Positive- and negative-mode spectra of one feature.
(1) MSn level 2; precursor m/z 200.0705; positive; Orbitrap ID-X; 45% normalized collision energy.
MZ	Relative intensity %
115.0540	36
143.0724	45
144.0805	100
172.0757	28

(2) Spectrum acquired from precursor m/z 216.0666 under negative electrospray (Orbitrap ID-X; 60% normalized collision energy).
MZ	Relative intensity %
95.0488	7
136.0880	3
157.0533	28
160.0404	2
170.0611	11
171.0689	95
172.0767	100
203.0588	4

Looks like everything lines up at 217.0738 from 200.0705 as [M+H-H2O]+, 217.0739 from 216.0666 as [M-H]- neutral.
{"formula": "C12H11NO3", "fragments": "from the [M+H-H2O]+ precursor, 172.0757 C11H10NO+; 144.0805 C10H10N+; 143.0724 C10H9N+", "smiles": "Cc1cc(C)c2[nH]cc(C(=O)O)c(=O)c2c1", "name": "6,8-Dimethyl-4-hydroxyquinoline-3-carboxylic acid"}
